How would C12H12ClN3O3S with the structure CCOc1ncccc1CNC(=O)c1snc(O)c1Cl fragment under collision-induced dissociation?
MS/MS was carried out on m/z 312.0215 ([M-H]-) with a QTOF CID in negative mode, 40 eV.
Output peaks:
strong (>30%): 159.0024 132.9389 133.9467 90.9395
medium (5-30%): 312.0179 73.9691 205.0443 176.0044 161.0176 119.0254
weak (<5%): 139.9670 104.9438
